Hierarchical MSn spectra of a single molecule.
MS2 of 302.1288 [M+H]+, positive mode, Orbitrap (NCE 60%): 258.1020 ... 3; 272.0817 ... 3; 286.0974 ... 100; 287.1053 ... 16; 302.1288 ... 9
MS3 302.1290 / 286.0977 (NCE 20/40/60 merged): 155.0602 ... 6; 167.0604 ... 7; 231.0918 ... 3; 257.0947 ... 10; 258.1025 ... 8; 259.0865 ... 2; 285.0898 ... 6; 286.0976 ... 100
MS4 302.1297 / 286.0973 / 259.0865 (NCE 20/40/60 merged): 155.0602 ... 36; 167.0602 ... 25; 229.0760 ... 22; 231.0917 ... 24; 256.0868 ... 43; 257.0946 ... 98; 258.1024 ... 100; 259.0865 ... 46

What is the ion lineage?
C19H16N3O+, minus CH4 gives C18H12N3O+, minus CHN gives C17H11N2O+
Q: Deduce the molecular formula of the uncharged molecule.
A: C19H15N3O
Q: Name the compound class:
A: Organoheterocyclic compounds / Diazanaphthalenes
Q: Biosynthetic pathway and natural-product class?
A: Alkaloids; Tryptophan alkaloids
Q: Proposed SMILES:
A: CN1C2=C3N=c4ccccc4=C3CCN2C(=O)c2ccccc21
Q: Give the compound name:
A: Dehydroevodiamine
Q: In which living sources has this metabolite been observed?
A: Tetradium ruticarpum
